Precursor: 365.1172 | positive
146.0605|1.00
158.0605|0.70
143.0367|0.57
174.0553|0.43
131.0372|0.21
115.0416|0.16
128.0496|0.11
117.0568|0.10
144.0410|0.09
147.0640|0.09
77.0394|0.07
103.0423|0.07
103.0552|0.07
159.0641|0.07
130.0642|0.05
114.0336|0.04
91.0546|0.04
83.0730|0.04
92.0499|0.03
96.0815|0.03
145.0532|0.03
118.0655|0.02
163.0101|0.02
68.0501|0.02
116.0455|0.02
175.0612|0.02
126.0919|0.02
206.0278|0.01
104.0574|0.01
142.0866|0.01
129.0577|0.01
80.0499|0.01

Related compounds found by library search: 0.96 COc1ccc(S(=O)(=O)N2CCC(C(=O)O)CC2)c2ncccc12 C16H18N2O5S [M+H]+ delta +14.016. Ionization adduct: [M+H]+. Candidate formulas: C9H22ClFN6O4S (+0.9 ppm), C17H20N2O5S (+1.7 ppm), C13H19F2N4O4P (-3.5 ppm), C20H25ClS2 (+3.6 ppm), C13H22FN4O3PS (-9.6 ppm); 122 CHNOPSFCl formulas within 10 ppm. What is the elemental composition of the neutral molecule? C17H20N2O5S. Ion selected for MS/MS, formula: C17H21N2O5S+. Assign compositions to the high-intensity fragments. 158.0605 C10H8NO+, 146.0605 C9H8NO+, 128.0496 C9H6N+, 115.0416 C8H5N+, 77.0394 C6H5+. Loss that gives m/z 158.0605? C7H13NO4S. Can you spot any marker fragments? 77.0394 = phenyl. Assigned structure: COc1ccc(S(=O)(=O)N2CCCC(CC(=O)O)C2)c2ncccc12. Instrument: Bruker timsTOF Pro 2. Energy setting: 60 eV. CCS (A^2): 176.2.
